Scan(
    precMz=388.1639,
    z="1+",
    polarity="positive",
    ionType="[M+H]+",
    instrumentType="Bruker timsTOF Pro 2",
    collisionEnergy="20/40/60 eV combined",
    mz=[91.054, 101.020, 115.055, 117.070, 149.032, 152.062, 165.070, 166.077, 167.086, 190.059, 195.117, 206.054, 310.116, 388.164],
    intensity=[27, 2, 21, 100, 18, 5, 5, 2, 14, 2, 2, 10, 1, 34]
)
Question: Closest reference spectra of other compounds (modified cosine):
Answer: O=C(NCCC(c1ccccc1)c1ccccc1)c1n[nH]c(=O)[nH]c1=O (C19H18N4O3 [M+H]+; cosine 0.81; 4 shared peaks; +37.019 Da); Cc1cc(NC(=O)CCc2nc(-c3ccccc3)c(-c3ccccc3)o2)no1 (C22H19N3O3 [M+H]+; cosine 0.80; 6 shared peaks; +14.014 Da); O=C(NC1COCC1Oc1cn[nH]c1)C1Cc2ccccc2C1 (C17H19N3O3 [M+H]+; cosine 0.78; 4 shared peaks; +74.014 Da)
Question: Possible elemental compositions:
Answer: C21H20F3N3O (+2.0 ppm), C19H25N5S2 (+3.8 ppm), C15H23ClFN7O2 (-5.1 ppm), C16H27ClN5O2P (-6.4 ppm); 95 CHNOPSFCl formulas within 10 ppm
Question: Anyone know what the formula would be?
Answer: C21H20F3N3O
Question: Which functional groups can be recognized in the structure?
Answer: amide, benzene ring, pyrazole, trifluoromethyl
Question: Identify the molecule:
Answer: N-(3,3-diphenylpropyl)-2-[3-(trifluoromethyl)-1H-pyrazol-1-yl]acetamide
Question: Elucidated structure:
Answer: O=C(Cn1ccc(C(F)(F)F)n1)NCCC(c1ccccc1)c1ccccc1
